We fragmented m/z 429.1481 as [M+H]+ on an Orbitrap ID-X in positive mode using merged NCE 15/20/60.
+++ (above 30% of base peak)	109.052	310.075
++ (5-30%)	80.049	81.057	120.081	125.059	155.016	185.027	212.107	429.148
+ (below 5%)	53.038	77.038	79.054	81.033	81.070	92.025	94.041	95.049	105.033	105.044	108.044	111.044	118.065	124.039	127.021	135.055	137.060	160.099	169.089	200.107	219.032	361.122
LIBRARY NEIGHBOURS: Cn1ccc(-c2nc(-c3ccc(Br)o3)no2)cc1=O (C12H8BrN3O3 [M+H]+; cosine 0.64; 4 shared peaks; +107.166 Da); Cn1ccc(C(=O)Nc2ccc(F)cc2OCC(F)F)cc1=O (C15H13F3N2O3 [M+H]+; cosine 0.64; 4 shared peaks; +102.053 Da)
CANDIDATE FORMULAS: C22H24N2O5S (+0.5 ppm), C14H19F2N10O2P (+2.4 ppm), C19H31ClF2O2S2 (-3.2 ppm); 116 CHNOPSFCl formulas within 5 ppm
FORMULA: C22H24N2O5S
GROUPS: methoxy; aniline nitrogen; sulfonamide; benzene ring; furan
SMILES: COc1ccc(OC)c(S(=O)(=O)NCC(c2ccco2)N2CCc3ccccc32)c1
